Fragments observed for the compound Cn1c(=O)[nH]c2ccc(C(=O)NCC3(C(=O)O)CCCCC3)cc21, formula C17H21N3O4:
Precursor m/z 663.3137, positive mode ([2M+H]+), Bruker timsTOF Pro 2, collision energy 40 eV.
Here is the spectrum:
Big peaks: m/z 314.150 [C17H20N3O3+]; 175.051 [C9H7N2O2+]
Mid-size peaks: m/z 332.161 [C17H22N3O4+]; 140.105 [C8H14NO+]; 193.061; 315.134 [C17H19N2O4+]
